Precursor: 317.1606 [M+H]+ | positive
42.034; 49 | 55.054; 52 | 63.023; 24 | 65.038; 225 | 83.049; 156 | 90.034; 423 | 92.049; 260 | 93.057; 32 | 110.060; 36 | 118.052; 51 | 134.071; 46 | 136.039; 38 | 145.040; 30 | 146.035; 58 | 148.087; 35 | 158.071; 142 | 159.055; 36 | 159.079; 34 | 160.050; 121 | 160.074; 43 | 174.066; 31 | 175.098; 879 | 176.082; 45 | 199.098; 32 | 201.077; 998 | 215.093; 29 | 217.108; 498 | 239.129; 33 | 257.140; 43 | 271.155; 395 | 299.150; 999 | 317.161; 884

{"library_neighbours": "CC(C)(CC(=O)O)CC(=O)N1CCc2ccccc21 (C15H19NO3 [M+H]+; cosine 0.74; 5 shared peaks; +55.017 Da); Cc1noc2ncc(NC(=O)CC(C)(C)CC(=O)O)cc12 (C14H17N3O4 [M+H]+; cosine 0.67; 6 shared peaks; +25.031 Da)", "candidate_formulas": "C16H20N4O3 (-0.7 ppm), C9H26ClN6O2P (-3.2 ppm), C11H20F4N4O2 (+3.4 ppm), C9H17FN10O2 (+4.2 ppm); 20 CHNOPSFCl formulas within 5 ppm", "formula": "C16H20N4O3", "fragments": "299.150 C16H19N4O2+; 201.077 C10H9N4O+; 175.098 C9H11N4+", "neutral_losses": "H2O (water) to 299.150", "rdbe": "9", "smiles": "CC(C)(CC(=O)O)CC(=O)Nc1cccc(-c2nncn2C)c1", "instrument": "Orbitrap ID-X, MSn scans merged into one pseudo-MS2", "collision_energy": "NCE 20/40/45/60 merged"}
